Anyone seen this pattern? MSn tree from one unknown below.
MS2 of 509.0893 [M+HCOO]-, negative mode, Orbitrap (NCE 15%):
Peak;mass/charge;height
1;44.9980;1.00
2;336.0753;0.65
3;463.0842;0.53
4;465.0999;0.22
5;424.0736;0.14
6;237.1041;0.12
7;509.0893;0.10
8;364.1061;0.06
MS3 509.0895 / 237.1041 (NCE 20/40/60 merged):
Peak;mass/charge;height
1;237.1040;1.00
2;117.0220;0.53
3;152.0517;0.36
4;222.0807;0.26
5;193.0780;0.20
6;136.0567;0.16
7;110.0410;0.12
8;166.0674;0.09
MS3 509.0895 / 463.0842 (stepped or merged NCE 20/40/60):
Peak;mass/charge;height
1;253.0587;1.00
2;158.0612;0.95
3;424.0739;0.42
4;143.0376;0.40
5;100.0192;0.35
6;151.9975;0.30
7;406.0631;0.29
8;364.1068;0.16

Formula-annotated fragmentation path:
C22H17F4N4O4S-, minus C10H3F3N2O2S gives C12H14FN2O2-
C22H17F4N4O4S-, minus CH2O2 gives C21H15F4N4O2S-
Q: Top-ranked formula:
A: C21H16F4N4O2S
Q: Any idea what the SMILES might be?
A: CNC(=O)c1ccc(N2C(=S)N(c3ccc(C#N)c(C(F)(F)F)c3)C(=O)C2(C)C)cc1F
Q: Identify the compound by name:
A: Enzalutamide
